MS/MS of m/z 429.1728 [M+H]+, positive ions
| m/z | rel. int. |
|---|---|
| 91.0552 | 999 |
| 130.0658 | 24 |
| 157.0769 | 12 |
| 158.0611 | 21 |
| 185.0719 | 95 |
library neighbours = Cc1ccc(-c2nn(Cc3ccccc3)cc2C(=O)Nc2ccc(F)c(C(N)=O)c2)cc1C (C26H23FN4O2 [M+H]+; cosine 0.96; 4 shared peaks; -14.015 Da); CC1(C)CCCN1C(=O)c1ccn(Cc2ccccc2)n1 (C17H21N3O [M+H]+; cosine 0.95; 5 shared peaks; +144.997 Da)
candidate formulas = C25H21FN4O2 (+1.6 ppm), C17H25FN6O4S (+3.1 ppm), C18H30F2O7S (-5.9 ppm); 180 CHNOPSFCl formulas within 10 ppm
formula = C25H21FN4O2
smiles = Cc1ccc(-c2nn(Cc3ccccc3)cc2C(=O)Nc2ccc(F)c(C(N)=O)c2)cc1
instrument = Bruker timsTOF Pro 2
collision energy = 60 eV
ccs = 198.1
